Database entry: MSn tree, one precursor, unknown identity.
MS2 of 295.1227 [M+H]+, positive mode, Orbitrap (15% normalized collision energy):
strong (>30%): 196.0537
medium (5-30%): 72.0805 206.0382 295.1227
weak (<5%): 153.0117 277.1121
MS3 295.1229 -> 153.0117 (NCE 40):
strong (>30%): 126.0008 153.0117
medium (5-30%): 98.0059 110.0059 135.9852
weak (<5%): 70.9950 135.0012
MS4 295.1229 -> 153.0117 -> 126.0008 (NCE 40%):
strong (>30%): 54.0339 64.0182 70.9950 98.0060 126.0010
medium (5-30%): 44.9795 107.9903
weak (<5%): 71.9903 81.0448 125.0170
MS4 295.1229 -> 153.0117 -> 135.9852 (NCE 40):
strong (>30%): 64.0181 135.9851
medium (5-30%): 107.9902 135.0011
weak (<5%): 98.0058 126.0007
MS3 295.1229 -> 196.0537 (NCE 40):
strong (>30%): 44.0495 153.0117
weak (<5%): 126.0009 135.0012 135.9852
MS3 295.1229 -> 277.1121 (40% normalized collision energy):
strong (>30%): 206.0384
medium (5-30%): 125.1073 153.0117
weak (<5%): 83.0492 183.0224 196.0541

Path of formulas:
C13H19N4O2S+ -(C7H14N2O)-> C6H5N2OS+ -(CHN)-> C5H4NOS+
C13H19N4O2S+ -(C7H14N2O)-> C6H5N2OS+ -(H3N)-> C6H2NOS+
C13H19N4O2S+ -(C5H9NO)-> C8H10N3OS+
C13H19N4O2S+ -(H2O)-> C13H17N4OS+
- Based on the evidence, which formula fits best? C13H18N4O2S
- Canonical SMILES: CCCC(N)C(=O)N(C)Cc1nc(=O)c2sccc2[nH]1
